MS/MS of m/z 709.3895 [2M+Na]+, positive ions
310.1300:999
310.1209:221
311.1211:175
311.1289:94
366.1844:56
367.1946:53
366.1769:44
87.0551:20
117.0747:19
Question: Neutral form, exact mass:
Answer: 343.2008
Question: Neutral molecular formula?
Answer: C18H25N5O2
Question: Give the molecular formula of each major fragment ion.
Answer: 310.1300 C16H16N5O2+
Question: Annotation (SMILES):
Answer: Cc1cc(CNC(=O)c2ccc(OC(C)(C)C)nc2)nc(N(C)C)n1
Question: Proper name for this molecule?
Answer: 6-(tert-butoxy)-N-{[2-(dimethylamino)-6-methylpyrimidin-4-yl]methyl}pyridine-3-carboxamide
Question: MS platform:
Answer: Bruker timsTOF Pro 2
Question: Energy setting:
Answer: 60 eV
Question: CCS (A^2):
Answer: 280.3
